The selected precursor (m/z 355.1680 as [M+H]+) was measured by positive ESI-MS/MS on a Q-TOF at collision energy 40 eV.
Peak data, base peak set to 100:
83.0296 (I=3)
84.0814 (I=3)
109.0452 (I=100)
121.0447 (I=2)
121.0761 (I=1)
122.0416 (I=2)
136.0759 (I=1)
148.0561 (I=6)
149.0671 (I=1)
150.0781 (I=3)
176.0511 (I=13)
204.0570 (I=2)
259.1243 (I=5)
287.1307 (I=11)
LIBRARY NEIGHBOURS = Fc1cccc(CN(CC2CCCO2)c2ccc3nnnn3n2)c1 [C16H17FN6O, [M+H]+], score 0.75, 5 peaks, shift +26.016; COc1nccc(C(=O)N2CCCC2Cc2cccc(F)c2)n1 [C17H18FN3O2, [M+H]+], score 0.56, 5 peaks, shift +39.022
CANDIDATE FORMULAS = C18H19FN6O (+0.8 ppm), C20H23ClN4 (-1.1 ppm), C13H19F5N6 (+4.5 ppm), C14H25ClF2N4O2 (-7.6 ppm); 62 CHNOPSFCl formulas within 10 ppm
FORMULA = C18H19FN6O
DIAGNOSTIC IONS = 109.0452 = fluorobenzyl
SMILES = O=C(c1cn(Cc2cccc(F)c2)nn1)N1CCCC1Cn1ccnc1
